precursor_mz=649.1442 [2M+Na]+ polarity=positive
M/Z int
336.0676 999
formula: C17H15NO3S
instrument: Bruker timsTOF Pro 2
collision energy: 20 eV
ccs: 238.9
